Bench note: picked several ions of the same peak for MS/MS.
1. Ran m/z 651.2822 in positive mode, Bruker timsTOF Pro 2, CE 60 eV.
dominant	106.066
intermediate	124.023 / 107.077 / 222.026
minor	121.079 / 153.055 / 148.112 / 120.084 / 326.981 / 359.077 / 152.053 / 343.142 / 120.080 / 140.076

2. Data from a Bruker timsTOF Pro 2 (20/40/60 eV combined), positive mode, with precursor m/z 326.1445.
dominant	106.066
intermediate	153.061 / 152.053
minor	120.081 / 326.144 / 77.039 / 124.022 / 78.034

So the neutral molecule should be 325.1375 from 651.2822 as [2M+H]+, 325.1372 from 326.1445 as [M+H]+.
Assigned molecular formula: C17H19N5S. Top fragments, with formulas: from the [2M+H]+ precursor, 152.053 C8H10NS+, 106.066 C7H8N+. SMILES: Cc1ccc(-n2nnnc2SCCCc2ccncc2)cc1C.
